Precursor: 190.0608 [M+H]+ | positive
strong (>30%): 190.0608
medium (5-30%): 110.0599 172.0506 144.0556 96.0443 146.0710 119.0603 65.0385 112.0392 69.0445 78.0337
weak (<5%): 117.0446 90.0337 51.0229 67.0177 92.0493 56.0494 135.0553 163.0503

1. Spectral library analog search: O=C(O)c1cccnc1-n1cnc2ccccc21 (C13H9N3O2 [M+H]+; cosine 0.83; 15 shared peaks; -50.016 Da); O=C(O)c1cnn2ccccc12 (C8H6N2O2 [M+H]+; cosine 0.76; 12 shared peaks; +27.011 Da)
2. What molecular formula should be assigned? C9H7N3O2
3. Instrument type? Orbitrap ID-X, MSn scans merged into one pseudo-MS2
4. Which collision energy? merged NCE 20/40/45/60
